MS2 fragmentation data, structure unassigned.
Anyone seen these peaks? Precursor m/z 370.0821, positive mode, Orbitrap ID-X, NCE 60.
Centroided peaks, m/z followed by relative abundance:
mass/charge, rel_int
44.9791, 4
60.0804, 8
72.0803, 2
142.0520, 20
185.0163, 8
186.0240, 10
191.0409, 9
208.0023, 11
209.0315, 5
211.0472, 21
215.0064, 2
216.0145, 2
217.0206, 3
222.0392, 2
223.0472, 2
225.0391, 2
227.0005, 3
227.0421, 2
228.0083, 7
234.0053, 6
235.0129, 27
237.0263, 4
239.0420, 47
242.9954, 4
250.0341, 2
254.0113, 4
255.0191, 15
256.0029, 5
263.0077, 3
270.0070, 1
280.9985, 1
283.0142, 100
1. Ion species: [M+H]+
2. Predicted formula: C16H14F3N3O2S
3. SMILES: CCCNC(=O)CSc1nc(-c2ccco2)cc(C(F)(F)F)c1C#N
